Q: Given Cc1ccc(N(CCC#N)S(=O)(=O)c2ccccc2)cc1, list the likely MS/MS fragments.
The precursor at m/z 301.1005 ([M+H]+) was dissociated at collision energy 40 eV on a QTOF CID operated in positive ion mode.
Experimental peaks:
194.096:3 178.089:2 161.102:8 160.104:2 159.092:100 144.083:3 144.066:5 143.075:3 134.090:3 134.059:4 120.080:19 118.066:3 105.032:4 91.054:11 90.046:3 79.054:4 77.036:3
Ion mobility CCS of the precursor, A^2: 167.9
